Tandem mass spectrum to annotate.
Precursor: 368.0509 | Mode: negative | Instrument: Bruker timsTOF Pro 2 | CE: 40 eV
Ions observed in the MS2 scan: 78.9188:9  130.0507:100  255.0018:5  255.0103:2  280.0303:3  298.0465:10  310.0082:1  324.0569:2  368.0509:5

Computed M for [M-H]-: 368.0509 + 1.0073 = 369.0582
Allowing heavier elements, C16H20BrNO4 fits at +1.6 ppm (RDBE 7).
With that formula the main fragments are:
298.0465 C13H17BrNO2-, loss of C3H2O2
130.0507 C5H8NO3-, loss of C11H11BrO
78.9188 Br-, loss of C16H19NO4; bromide
Annotated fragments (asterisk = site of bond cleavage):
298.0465 *OCCN(*)C(=O)C(CC)Cc1cccc(Br)c1
130.0507 *N1CCOC(C(=O)O)C1
Taken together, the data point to C(c1cccc(Br)c1)C(CC)C(=O)N1CCOC(C(=O)O)C1 (C16H20BrNO4).
Stereochemistry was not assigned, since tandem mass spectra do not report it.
